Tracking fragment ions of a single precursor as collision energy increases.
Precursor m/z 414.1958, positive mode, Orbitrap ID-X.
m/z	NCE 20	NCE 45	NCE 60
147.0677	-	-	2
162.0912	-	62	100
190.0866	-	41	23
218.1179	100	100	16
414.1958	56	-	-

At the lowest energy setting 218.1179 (C13H16NO2+) is the base peak; at the highest, 162.0912 (C10H12NO+) is.
Precursor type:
[M+H]+
Formula:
C23H28ClN3O2
Please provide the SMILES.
COc1cccc2c1CCC(=O)N2CCCN1CCN(c2cccc(Cl)c2)CC1
